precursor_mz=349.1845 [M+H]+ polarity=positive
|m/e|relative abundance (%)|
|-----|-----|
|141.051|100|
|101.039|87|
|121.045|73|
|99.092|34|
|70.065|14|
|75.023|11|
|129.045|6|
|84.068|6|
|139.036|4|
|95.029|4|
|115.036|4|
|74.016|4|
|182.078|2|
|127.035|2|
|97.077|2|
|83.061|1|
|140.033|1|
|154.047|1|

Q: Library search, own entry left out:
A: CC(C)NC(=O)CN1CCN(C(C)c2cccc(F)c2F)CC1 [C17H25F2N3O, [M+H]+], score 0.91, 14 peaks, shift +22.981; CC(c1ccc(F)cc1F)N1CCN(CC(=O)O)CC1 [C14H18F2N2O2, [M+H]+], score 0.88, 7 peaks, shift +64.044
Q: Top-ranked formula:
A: C18H22F2N4O
Q: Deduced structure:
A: CC(c1ccc(F)cc1F)N1CCN(Cc2nnc(C3CC3)o2)CC1
Q: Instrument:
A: Bruker timsTOF Pro 2
Q: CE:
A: 60 eV
Q: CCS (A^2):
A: 179.6
